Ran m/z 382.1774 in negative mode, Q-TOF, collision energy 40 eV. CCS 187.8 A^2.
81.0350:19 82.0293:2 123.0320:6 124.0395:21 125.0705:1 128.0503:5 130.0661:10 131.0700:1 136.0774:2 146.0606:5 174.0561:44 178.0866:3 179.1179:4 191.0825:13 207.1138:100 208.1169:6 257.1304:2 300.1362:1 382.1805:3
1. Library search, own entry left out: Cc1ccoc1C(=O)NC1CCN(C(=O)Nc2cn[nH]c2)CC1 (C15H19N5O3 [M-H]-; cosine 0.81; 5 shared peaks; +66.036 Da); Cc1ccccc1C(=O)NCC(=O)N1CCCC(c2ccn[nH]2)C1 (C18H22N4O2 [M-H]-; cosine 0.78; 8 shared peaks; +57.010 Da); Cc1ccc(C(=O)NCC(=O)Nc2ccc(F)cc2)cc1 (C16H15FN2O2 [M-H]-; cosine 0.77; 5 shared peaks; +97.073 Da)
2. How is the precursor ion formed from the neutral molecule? [M-H]-
3. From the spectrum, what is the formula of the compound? C21H25N3O4
4. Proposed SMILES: Cc1ccccc1C(=O)NCC(=O)N1CCC(NC(=O)c2ccoc2C)CC1
